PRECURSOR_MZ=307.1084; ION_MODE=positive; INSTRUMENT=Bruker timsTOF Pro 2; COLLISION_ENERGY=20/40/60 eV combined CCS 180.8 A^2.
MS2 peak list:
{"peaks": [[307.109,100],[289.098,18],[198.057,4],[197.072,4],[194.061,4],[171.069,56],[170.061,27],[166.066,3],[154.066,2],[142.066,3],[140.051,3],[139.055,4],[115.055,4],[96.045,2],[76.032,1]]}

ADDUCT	[M+H]+
FORMULA	C18H14N2O3
GROUPS	amide, phenol, benzene ring, pyridine
SMILES	c1cccc(NC(=O)c2cccc(Oc3ccncc3)c2)c1O
